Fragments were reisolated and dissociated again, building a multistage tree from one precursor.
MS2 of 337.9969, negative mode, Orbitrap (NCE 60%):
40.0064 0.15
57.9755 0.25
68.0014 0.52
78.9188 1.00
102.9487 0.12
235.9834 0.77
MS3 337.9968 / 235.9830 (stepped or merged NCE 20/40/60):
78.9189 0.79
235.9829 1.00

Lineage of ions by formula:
C13H13BrN3OS-, minus C4H6OS gives C9H7BrN3-
{"adduct": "[M-H]-", "formula": "C13H14BrN3OS", "smiles": "CCC1SC(NN=C(C)c2ccc(Br)cc2)=NC1=O"}
